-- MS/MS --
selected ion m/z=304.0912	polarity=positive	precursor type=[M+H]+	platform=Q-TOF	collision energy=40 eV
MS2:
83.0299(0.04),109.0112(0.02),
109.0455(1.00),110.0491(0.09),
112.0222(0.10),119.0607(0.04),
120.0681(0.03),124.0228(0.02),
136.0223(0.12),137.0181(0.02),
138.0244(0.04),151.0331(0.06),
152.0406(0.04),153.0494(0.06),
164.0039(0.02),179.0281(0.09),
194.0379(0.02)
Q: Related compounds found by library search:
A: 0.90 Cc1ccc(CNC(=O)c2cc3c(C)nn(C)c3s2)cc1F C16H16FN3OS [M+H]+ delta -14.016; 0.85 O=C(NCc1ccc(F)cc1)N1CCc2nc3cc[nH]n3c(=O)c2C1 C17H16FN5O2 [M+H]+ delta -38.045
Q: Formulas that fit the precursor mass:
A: C15H14FN3OS (-0.8 ppm), C7H16ClF2N7S (-1.7 ppm), C11H23Cl2NO2S (+4.2 ppm); 47 CHNOPSFCl formulas within 10 ppm
Q: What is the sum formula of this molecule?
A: C15H14FN3OS
Q: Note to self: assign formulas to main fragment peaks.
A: 179.0281 C8H7N2OS+, 152.0406 C7H8N2S+, 138.0244 C6H6N2S+, 109.0455 C7H6F+
Q: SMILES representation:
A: c1(C)nn(C)c2sc(C(=O)NCc3ccc(F)cc3)cc12
